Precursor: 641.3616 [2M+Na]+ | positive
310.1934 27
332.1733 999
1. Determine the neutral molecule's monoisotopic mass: 309.1841
2. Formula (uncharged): C19H23N3O
3. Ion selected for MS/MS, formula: C38H46N6NaO2+
4. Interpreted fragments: 332.1733 C19H23N3NaO+
5. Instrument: Bruker timsTOF Pro 2
6. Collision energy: 40 eV
7. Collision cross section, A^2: 265.7
